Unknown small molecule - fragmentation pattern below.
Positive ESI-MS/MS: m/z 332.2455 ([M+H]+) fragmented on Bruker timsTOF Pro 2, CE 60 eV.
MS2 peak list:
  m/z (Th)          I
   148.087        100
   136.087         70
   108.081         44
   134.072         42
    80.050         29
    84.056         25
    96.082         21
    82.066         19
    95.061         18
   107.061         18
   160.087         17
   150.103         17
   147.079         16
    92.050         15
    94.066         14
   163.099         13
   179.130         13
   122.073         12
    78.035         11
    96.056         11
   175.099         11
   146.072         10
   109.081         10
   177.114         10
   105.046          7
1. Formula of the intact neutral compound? C18H29N5O
2. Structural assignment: Cc1nnc(C2CN(C)CC23CN(C(=O)CC2CC(C)(C)C2)C3)[nH]1
